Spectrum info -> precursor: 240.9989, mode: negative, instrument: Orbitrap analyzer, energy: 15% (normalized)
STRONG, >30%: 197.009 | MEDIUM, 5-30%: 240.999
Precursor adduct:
[M-H]-
So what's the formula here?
C7H6ClF3N2O2
What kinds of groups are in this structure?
carboxylic acid; pyrazole; trifluoromethyl; aryl chloride
Connectivity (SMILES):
Cc1c(Cl)c(C(F)(F)F)nn1CC(=O)O
